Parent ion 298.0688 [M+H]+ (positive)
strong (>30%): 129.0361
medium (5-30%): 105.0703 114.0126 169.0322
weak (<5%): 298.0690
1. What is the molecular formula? C12H15N3O2S2
2. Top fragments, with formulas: 169.0322 C8H9O2S+; 129.0361 C6H9OS+; 114.0126 C3H4N3S+; 105.0703 C8H9+
3. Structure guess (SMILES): CSc1c[nH]nc1NS(=O)(=O)c1ccc(C)c(C)c1
4. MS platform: Bruker timsTOF Pro 2
5. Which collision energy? 20 eV
6. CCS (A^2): 167.9
